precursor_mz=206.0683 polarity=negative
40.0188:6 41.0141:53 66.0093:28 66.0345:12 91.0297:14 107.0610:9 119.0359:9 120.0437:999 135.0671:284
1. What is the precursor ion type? [M-H]-
2. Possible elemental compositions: C8H9N5O2 (-0.2 ppm), C8H17NOS2 (+2.0 ppm)
3. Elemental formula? C8H9N5O2
4. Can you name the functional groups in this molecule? carboxylic acid; pyrazole
5. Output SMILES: Cc1nn(C)c(-n2cncn2)c1C(=O)O
6. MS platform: Orbitrap ID-X
7. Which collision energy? NCE 60
